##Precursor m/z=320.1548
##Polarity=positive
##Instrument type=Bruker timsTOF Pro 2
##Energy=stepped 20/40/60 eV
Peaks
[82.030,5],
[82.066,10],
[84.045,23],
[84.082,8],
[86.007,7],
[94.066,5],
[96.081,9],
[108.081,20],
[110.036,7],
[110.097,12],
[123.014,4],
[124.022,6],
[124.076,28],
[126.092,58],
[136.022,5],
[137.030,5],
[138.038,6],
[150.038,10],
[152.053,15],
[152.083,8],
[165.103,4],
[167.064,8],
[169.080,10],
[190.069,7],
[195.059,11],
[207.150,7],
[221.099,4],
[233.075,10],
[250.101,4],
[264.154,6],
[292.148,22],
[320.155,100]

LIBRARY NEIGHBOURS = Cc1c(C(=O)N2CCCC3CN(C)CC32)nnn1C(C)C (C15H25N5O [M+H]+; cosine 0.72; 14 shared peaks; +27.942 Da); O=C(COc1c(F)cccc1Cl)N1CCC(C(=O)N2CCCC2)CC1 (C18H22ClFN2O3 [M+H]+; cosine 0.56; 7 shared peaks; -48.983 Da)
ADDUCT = [M+H]+
NEUTRAL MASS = 319.1467
FORMULA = C15H21N5OS
FRAGMENTS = 195.059 C9H11N2OS+, 169.080 C8H13N2S+, 152.053 C8H10NS+, 84.045 C4H6NO+, 82.066 C5H8N+
SMILES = Cc1c(C(=O)N2CCC(c3nccs3)CC2)nnn1C(C)C
